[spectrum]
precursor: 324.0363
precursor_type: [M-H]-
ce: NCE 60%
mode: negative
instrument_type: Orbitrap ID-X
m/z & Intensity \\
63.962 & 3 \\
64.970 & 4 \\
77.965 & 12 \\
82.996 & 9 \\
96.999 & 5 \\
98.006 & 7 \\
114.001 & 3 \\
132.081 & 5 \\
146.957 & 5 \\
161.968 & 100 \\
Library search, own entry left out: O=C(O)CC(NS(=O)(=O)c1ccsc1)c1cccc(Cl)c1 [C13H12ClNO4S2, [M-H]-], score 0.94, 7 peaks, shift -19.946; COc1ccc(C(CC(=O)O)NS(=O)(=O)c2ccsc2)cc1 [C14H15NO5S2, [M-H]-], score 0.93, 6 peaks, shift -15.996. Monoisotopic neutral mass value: 325.0442. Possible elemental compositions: C13H11NO9 (+0.6 ppm), C17H12ClN3S (-1.4 ppm), C14H15NO4S2 (-2.1 ppm), C13H10F2N3O3P (+2.4 ppm), C14H7N5O5 (-3.5 ppm); 40 CHNOPSFCl formulas within 5 ppm. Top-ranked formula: C14H15NO4S2. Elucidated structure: O=C(O)Cc1ccc(CCNS(=O)(=O)c2ccsc2)cc1.
